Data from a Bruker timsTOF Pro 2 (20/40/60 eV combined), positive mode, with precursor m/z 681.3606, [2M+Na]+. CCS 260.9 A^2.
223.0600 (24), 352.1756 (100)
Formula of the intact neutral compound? C17H23N5O2. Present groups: methoxy; urea; pyridine; piperidine; pyrazole. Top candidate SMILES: C(OC)C1CCN(C(=O)Nc2ccnn2Cc2ccccn2)CC1.
